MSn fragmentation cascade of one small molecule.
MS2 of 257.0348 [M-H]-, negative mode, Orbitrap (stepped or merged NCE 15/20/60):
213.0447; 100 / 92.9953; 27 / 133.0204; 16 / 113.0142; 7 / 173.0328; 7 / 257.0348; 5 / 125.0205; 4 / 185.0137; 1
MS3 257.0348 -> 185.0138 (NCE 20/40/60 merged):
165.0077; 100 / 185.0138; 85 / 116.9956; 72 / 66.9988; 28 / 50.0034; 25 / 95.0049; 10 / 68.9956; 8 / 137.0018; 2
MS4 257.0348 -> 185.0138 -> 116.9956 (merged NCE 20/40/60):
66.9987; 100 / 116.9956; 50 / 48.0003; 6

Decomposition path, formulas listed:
C8H6F5N2O2- -(C3H4O2)-> C5H2F5N2-
formula	C8H7F5N2O2
smiles	CCn1nc(C(F)(F)F)c(C(=O)O)c1C(F)F
